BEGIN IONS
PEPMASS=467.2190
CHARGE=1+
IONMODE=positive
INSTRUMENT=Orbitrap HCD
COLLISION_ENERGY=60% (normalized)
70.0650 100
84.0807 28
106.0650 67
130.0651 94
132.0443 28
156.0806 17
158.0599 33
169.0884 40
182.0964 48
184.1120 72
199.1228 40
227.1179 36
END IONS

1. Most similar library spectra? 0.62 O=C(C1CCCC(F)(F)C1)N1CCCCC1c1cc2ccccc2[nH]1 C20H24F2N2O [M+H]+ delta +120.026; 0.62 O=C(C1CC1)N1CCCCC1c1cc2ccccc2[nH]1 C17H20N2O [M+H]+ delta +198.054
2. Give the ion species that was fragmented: [M+H]+
3. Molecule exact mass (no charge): 466.2117
4. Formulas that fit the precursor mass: C27H26N6O2 (0.0 ppm), C17H38ClF2N4O2PS (+1.6 ppm), C26H36ClFO2S (+1.9 ppm), C16H28F6N6O3 (-2.1 ppm), C18H32ClF5N4O2 (-3.6 ppm); 109 CHNOPSFCl formulas within 5 ppm
5. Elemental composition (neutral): C27H26N6O2
6. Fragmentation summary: 184.1120 C13H14N+; 182.0964 C13H12N+; 130.0651 C9H8N+; 106.0650 C7H8N+; 70.0650 C4H8N+
7. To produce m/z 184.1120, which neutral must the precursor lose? C14H13N5O2
8. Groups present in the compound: urea, benzene ring, pyridine, indole, piperidine
9. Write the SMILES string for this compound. O=C(Nc1cccc(Cn2nc3ccccn3c2=O)c1)N1CCCC(c2cc3ccccc3[nH]2)C1
